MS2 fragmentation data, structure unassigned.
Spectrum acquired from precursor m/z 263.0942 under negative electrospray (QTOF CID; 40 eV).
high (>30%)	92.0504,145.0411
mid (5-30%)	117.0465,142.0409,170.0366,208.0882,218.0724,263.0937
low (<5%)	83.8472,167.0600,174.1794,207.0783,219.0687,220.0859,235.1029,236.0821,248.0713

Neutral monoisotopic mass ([M-H]-): 263.0942 + 1.0073 = 264.1015 Da
Mass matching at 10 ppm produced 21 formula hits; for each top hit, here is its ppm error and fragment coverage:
C15H12N4O +1.4 ppm, 98%
C12H13FN4O2 -2.9 ppm, 97%
C13H17N2O2P -4.9 ppm, 93%
Fragment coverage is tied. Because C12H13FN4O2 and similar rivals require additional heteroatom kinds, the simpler C15H12N4O is chosen (+1.4 ppm; RDBE 12).
Product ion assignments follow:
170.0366 C9H4N3O-, loss of C6H7N
142.0409 C8H4N3-, loss of C7H7NO
117.0465 C7H5N2-, loss of C8H6N2O
92.0504 C6H6N-, loss of C9H5N3O
Fragment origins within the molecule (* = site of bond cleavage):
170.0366 *C(=O)Nc1cnc2ccccc2n1
142.0409 *Nc1cnc2ccccc2n1
92.0504 *c1cncc(C)c1
Taken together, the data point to N(C(=O)c1cncc(C)c1)c1cnc2ccccc2n1 (C15H12N4O).
